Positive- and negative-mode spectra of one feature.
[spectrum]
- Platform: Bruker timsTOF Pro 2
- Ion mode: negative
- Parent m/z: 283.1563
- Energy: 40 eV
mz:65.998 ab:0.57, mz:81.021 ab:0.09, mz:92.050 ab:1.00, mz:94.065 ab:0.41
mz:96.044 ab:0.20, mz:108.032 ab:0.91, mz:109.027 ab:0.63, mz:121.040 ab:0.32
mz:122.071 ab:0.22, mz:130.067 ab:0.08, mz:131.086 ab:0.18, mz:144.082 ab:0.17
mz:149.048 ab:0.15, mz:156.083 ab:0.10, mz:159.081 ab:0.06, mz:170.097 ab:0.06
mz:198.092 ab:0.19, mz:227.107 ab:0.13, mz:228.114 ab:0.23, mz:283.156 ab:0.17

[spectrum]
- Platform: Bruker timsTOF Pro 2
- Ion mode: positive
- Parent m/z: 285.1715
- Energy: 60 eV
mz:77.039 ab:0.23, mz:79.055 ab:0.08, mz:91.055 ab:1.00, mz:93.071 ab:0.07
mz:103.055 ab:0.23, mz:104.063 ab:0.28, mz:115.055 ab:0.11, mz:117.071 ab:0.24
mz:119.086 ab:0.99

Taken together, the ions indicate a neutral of 284.1636 from 283.1563 as [M-H]-, 284.1642 from 285.1715 as [M+H]+.
Formula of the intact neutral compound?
C16H20N4O
Product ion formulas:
from the [M-H]- precursor, 228.114 C13H14N3O-; 144.082 C10H10N-; 131.086 C10H11-; 109.027 C4H3N3O-; 96.044 C5H6NO-
Q: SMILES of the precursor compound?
Cc1ccc(CN(C(=O)c2n[nH]nc2C)C2CC2)cc1C
What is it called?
N-cyclopropyl-N-[(3,4-dimethylphenyl)methyl]-5-methyl-2H-1,2,3-triazole-4-carboxamide
